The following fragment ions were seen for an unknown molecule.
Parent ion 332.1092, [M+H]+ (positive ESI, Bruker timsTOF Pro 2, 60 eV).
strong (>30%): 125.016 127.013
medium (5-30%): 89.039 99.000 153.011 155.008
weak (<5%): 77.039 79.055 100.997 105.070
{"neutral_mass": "331.1009", "precursor_ion": "C15H23ClNO3S+", "fragments": "153.011 C8H6ClO+; 125.016 C7H6Cl+; 89.039 C7H5+", "diagnostic_ions": "125.016 = chlorobenzyl", "formula": "C15H22ClNO3S", "rdbe": "5", "groups": "amide, benzene ring, aryl chloride", "smiles": "CCN(C(=O)c1ccc(Cl)cc1C)C(C)CS(=O)(=O)CC"}
